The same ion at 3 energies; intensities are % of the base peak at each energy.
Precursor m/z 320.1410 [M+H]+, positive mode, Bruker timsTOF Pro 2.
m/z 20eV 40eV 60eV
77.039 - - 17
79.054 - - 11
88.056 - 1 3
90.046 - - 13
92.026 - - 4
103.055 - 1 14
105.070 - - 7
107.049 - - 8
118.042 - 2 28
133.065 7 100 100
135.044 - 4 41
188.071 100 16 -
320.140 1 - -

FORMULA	C16H18FN3O3
SMILES	COc1ccc(-c2cnc(CN3CC(F)CC3C(N)=O)o2)cc1
